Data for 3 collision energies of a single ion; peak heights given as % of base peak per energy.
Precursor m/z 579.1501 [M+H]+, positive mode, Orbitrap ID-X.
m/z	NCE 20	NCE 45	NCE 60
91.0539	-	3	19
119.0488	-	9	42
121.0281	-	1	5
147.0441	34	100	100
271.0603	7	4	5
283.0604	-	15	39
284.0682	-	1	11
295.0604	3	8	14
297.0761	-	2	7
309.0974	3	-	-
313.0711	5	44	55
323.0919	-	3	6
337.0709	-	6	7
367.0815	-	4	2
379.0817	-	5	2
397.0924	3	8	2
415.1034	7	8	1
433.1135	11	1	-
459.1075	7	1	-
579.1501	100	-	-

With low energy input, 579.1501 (C30H27O12+) is the prominent product ion; with high energy input, 147.0441 (C9H7O2+) is.
What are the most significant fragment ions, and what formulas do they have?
433.1135 C21H21O10+, 313.0711 C17H13O6+, 295.0604 C17H11O5+, 284.0682 C16H12O5+, 283.0604 C16H11O5+, 147.0441 C9H7O2+, 119.0488 C8H7O+, 91.0539 C7H7+
Composition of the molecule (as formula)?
C30H26O12
State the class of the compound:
Phenylpropanoids and polyketides > Flavonoids
Compound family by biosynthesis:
Shikimates and Phenylpropanoids / Flavonoids
Translate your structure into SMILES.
O=C(C=Cc1ccc(O)cc1)OC1C(c2c(O)cc(O)c3c(=O)cc(-c4ccc(O)cc4)oc23)OC(CO)C(O)C1O
Library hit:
Vitexin 2''-O-p-coumarate
